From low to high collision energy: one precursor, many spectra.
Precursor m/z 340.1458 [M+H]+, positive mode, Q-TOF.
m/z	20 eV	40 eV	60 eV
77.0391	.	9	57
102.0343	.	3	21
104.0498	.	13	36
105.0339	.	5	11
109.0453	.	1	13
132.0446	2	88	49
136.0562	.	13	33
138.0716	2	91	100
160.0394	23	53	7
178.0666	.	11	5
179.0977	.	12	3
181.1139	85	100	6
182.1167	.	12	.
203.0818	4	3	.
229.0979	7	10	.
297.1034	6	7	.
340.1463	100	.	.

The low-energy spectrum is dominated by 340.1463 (C19H19FN3O2+), the high-energy spectrum by 138.0716 (C8H9FN+).
What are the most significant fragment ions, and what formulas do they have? 181.1139 C10H14FN2+; 179.0977 C10H12FN2+; 178.0666 C10H9FNO+; 160.0394 C9H6NO2+; 138.0716 C8H9FN+; 136.0562 C8H7FN+; 132.0446 C8H6NO+; 109.0453 C7H6F+
MolecularFormula: C19H18FN3O2
Structure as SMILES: O=C(Cc1noc2ccccc12)N1CCN(c2ccc(F)cc2)CC1
